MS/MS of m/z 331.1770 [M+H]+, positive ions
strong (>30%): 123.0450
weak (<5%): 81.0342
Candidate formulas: C17H22N4O3 (+1.6 ppm), C14H26ClF3N2O (+3.5 ppm), C14H28F2O4S (+6.3 ppm); 39 CHNOPSFCl formulas within 10 ppm
Which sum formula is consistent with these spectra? C17H22N4O3
Anyone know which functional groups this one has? amide, pyrrolidine, furan, pyrimidine
Molecular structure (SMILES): Cc1cc(C(=O)N2CCC(c3cc(O)nc(N(C)C)n3)C2)c(C)o1
Identify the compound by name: 2-(dimethylamino)-6-[1-(2,5-dimethylfuran-3-carbonyl)pyrrolidin-3-yl]pyrimidin-4-ol
Which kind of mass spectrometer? Bruker timsTOF Pro 2
Which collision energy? 40 eV
Collision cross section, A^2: 177.2
